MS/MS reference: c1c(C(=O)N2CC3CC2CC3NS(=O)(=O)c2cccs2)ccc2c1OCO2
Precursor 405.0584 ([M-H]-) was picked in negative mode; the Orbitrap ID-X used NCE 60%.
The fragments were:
63.9618, 1.00 <O2S-> / 80.0499, 0.54 <C5H6N-> / 82.9955, 0.94 <C4H3S-> / 96.9985, 0.27 <C4H3NS-> / 146.9572, 0.70 <C4H3O2S2-> / 161.9680, 0.64 <C4H4NO2S2-> / 164.0345, 0.44 <C8H6NO3-> / 228.0148, 0.26 <C9H10NO2S2->
